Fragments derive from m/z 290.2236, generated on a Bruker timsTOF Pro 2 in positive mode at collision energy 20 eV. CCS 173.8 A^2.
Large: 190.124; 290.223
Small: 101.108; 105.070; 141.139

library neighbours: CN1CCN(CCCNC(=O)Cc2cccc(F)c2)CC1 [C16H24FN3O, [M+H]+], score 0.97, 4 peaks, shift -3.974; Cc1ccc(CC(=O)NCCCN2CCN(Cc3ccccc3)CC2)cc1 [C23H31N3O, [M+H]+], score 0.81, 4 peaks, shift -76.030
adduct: [M+H]+
candidate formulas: C14H28FN3O2 (-0.8 ppm), C17H27N3O (+3.2 ppm), C10H24FN9 (+8.5 ppm), C14H31N3OS (-8.5 ppm); 6 CHNOPSFCl formulas within 10 ppm
formula: C17H27N3O
smiles: Cc1ccc(CC(=O)NCC(C)N2CCN(C)CC2)cc1
